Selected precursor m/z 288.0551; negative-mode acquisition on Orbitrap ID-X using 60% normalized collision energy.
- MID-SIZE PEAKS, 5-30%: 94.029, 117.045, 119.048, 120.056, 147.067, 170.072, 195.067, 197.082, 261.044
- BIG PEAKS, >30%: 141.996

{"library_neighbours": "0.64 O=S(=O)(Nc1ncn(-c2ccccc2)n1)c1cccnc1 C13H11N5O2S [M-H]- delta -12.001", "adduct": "[M-H]-", "formula": "C12H11N5O2S", "smiles": "Cc1cnn2cc(NS(=O)(=O)c3cccnc3)cnc12"}
